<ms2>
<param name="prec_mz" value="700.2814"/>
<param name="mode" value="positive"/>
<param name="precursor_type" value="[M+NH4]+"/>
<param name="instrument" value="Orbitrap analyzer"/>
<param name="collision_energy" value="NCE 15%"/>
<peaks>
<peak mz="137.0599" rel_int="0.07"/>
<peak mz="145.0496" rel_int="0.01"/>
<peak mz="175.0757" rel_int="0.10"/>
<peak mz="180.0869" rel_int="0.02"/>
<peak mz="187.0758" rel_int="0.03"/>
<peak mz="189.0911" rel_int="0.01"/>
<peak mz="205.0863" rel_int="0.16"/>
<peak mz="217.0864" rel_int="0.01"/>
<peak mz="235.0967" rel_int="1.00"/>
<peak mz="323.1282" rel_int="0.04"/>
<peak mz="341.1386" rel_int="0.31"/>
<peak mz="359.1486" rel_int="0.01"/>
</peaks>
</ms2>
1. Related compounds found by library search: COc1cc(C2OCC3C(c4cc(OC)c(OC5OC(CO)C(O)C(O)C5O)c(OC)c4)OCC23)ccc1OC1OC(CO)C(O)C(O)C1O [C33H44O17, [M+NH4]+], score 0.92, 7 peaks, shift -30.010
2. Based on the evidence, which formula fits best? C32H42O16
3. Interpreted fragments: 341.1386 C20H21O5+, 323.1282 C20H19O4+, 235.0967 C13H15O4+, 205.0863 C12H13O3+, 175.0757 C11H11O2+, 137.0599 C8H9O2+
4. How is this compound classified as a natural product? Shikimates and Phenylpropanoids / Lignans
5. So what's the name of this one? Pinoresinol diglucoside
6. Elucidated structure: OC1C(Oc2ccc(C3OCC4C(c5ccc(OC6OC(CO)C(O)C(O)C6O)c(OC)c5)OCC34)cc2OC)OC(CO)C(O)C1O
